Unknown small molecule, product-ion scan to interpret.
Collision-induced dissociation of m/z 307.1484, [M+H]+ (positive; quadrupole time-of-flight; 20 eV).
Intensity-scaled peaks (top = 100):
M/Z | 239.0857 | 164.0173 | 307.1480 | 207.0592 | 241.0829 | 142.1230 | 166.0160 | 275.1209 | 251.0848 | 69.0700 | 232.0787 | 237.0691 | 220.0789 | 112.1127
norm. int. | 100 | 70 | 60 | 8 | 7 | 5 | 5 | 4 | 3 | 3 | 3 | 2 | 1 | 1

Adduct [M+H]+ -> M = 307.1484 - 1.0073 = 306.1411 Da
formula_candidates=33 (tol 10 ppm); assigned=C16H22N2O2S; error=+3.0 ppm; rdbe=7
Key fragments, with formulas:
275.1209 C15H19N2OS+, loss of methanol (CH4O)
251.0848 C12H15N2O2S+, loss of C4H8
239.0857 C11H15N2O2S+, loss of C5H8
207.0592 C10H11N2OS+, loss of C6H12O
164.0173 C8H6NOS+, loss of C8H17NO
142.1230 C8H16NO+, loss of C8H7NOS
69.0700 C5H9+, loss of C11H14N2O2S
Confirmed: s1cc(CN(CCOC)C(C)C2CC2)nc1-c1ccco1 (C16H22N2O2S).
Closely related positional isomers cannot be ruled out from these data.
